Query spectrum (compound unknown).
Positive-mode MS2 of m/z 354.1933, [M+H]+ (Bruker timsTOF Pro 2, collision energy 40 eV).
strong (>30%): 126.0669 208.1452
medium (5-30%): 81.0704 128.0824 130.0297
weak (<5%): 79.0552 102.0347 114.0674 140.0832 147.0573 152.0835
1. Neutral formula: C19H23N5O2
2. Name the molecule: 3-cyano-N-[(1R,2R)-2-[(1,4-dimethyl-5-oxo-4,5-dihydro-1H-1,2,4-triazol-3-yl)methyl]cyclohexyl]benzamide
3. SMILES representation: Cn1nc(CC2CCCCC2NC(=O)c2cccc(C#N)c2)n(C)c1=O
